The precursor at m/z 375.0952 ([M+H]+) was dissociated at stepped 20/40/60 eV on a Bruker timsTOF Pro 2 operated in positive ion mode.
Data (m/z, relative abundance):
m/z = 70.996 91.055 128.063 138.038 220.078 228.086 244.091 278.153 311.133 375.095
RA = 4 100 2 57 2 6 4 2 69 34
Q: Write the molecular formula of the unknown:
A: C17H18N4O2S2
Q: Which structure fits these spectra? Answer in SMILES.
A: c1(CS(=O)(=O)c2nnc(C)n2Cc2ccccc2)csc(C2CC2)n1
